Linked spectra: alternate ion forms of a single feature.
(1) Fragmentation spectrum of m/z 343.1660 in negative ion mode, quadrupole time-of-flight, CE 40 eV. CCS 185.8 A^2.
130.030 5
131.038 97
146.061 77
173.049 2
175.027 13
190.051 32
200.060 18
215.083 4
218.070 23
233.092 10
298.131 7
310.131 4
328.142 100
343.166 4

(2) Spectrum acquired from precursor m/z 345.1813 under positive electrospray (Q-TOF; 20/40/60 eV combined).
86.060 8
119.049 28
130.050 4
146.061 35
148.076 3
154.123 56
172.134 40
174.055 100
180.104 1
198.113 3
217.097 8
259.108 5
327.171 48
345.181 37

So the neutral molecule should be 344.1733 from 343.1660 as [M-H]-; 344.1740 from 345.1813 as [M+H]+.
What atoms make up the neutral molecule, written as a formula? C19H24N2O4
Interpreted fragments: from the [M+H]+ precursor, 327.171 C19H23N2O3+, 174.055 C10H8NO2+, 172.134 C9H18NO2+, 154.123 C9H16NO+, 146.061 C9H8NO+
Structure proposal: COc1ccc2[nH]c(C(=O)N3CCOCC3C3CCCC3O)cc2c1
